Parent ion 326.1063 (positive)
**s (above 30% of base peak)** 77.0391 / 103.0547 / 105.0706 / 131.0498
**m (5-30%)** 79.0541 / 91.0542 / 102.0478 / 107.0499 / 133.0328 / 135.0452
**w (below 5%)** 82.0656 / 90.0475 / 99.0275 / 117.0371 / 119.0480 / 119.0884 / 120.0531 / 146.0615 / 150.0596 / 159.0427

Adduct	[M+H]+
Neutral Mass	325.0984
Formula	C15H19NO5S
Fragments	131.0498 C9H7O+, 107.0499 C7H7O+, 105.0706 C8H9+, 103.0547 C8H7+, 77.0391 C6H5+
Smiles	O=C(CCc1ccc(C(=O)O)cc1)NCC1CCS(=O)(=O)C1
Instrument	Bruker timsTOF Pro 2
Collision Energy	60 eV
Ccs	191.3
